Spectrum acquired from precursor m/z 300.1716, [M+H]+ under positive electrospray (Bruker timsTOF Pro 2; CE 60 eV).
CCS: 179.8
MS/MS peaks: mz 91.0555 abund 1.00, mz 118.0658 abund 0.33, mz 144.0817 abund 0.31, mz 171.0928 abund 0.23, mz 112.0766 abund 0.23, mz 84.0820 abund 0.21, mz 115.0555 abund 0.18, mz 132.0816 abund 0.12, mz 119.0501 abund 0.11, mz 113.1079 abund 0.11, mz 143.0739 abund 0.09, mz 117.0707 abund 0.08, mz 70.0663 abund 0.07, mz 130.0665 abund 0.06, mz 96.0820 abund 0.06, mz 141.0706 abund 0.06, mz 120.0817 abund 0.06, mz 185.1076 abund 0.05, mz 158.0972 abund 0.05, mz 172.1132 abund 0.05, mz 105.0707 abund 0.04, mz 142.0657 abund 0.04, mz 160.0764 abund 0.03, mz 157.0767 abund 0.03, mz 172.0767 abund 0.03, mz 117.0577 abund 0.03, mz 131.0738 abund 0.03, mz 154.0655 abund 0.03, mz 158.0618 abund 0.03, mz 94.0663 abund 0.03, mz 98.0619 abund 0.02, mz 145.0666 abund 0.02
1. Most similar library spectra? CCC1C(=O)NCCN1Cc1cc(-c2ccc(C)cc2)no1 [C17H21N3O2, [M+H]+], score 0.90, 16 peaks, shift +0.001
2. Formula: C17H21N3O2
3. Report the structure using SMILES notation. Cc1ccc(-c2cc(CN3CCNC(=O)C3(C)C)on2)cc1
